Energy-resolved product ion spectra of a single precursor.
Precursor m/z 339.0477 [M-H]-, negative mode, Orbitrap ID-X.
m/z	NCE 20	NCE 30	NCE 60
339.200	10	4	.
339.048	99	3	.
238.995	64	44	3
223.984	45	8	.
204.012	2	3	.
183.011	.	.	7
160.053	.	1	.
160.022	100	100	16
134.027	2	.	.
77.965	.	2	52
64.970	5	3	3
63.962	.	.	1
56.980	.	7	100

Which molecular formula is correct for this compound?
C14H16N2O4S2
Translate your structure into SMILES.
CC(C)C(NS(=O)(=O)c1cnc(-c2ccccc2)s1)C(=O)O
